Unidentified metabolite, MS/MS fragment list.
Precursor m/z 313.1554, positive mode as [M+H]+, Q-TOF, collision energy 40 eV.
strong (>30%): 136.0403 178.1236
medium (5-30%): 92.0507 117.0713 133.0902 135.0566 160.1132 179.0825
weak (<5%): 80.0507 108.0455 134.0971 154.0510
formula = C18H20N2O3
groups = amide, benzene ring, pyridine, morpholine
smiles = c1c(C)[nH]cc(C(=O)N2CCOC(c3ccccc3C)C2)c1=O
